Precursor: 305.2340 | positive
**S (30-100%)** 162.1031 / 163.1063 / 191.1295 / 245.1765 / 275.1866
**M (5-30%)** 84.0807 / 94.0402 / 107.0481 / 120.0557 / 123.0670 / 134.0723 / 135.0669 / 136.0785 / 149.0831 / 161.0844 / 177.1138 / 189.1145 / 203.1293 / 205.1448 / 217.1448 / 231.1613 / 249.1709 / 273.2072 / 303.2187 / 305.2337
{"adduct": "[M+H]+", "candidate_formulas": "C17H28N4O (+1.4 ppm), C14H29FN4O2 (-2.4 ppm), C16H33ClN2O (-4.7 ppm), C16H32O5 (+5.8 ppm), C10H25FN10 (+6.4 ppm); 8 CHNOPSFCl formulas within 10 ppm", "formula": "C17H28N4O", "fragments": "275.1866 C15H23N4O+, 245.1765 C14H21N4+, 217.1448 C12H17N4+, 191.1295 C10H15N4+, 162.1031 C9H12N3+", "smiles": "CC(CO)C1CCN(c2ccnc(N3CCCCC3)n2)CC1", "instrument": "Bruker timsTOF Pro 2", "collision_energy": "60 eV", "ccs": "180.5"}
